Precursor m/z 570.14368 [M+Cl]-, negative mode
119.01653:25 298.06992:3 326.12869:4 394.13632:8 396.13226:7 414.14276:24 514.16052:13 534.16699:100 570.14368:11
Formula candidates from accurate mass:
C14H29F4N5O12 (-1.1 ppm), C27H29F3NO5P (+1.4 ppm), C25H26F4N5O2P (-3.3 ppm), C23H29F4N3O5S (-4.0 ppm); 222 CHNOPSFCl formulas within 5 ppm
Proposed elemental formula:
C23H29F4N3O5S
Key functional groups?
amide; sulfone; ketone; secondary amine; benzene ring; trifluoromethyl; aryl fluoride
Suggested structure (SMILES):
CCC(NC(=O)C(CS(=O)(=O)CC1CC1)NC(c1ccc(F)cc1)C(F)(F)F)C(=O)C(=O)NC1CC1
Instrument:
Orbitrap ID-X
Collision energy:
NCE 15
